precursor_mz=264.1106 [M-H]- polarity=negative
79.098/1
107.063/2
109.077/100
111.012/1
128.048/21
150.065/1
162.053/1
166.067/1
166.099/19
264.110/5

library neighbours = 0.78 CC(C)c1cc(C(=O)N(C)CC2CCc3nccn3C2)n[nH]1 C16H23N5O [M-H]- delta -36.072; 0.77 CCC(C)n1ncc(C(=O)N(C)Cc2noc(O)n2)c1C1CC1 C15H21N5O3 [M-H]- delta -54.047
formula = C11H15N5O3
rdbe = 7
smiles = CCc1c(C(=O)N(C)Cc2noc(O)n2)cnn1C
instrument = Bruker timsTOF Pro 2
collision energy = 40 eV
ccs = 162.2
